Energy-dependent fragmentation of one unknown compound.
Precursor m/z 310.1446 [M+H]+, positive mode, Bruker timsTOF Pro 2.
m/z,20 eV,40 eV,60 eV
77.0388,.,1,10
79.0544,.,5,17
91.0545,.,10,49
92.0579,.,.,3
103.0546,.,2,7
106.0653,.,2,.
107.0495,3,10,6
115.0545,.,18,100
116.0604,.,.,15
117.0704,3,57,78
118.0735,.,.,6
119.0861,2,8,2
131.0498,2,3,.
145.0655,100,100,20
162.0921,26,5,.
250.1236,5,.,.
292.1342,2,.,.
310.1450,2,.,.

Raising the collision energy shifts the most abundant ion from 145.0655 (C10H9O+) to 115.0545 (C9H7+).
- Product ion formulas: 162.0921 C10H12NO+; 145.0655 C10H9O+; 117.0704 C9H9+; 115.0545 C9H7+; 91.0545 C7H7+; 79.0544 C6H7+
- Elemental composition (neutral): C19H19NO3
- SMILES: O=C(O)CC(NC(=O)c1cccc2c1CCC2)c1ccccc1
